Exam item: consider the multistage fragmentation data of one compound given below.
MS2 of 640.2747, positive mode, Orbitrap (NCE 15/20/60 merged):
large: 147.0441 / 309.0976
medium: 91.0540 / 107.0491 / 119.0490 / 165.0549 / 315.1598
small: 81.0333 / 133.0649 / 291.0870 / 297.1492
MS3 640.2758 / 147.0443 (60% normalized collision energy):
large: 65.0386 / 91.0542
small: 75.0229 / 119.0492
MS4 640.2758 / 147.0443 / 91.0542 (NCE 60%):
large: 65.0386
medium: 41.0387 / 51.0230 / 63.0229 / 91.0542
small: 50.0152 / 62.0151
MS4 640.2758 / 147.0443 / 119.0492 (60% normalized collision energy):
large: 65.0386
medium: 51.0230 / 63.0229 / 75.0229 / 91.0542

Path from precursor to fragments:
C34H42NO11+, minus C25H35NO9 gives C9H7O2+, minus C2O2 gives C7H7+
C34H42NO11+, minus C25H35NO9 gives C9H7O2+, minus CO gives C8H7O+
Q: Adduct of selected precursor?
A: [M+NH4]+
Q: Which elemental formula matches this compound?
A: C34H38O11
Q: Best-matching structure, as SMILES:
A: O=C(CCc1ccc(O)cc1)CC(CCc1ccc(O)cc1)OC1OC(COC(=O)C=Cc2ccc(O)cc2)C(O)C(O)C1O
